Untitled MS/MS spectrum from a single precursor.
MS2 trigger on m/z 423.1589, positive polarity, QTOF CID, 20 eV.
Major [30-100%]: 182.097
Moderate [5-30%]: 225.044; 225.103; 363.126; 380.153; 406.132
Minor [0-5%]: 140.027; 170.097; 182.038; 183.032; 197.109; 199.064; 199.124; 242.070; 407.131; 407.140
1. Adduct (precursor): [M+H]+
2. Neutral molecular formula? C23H23ClN4O2
3. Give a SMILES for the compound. NC(=O)NC(CC(=O)N1CC=C(c2c[nH]c3ccccc23)CC1)c1ccccc1Cl
